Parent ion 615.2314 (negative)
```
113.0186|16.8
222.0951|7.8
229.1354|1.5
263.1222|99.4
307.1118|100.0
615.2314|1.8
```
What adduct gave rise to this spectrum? [2M-H]-. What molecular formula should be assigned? C15H20N2O3S. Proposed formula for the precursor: C30H39N4O6S2-. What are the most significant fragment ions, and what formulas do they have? 263.1222 C14H19N2OS-, 113.0186 C4H5N2S-. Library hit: 2-{[(2-cyclohexylcyclopropyl)formamido]methyl}-1,3-thiazole-4-carboxylic acid. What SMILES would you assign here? n1c(C(=O)O)csc1CNC(=O)C1CC1C1CCCCC1. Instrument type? Bruker timsTOF Pro 2. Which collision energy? 20/40/60 eV combined. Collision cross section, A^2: 247.0.
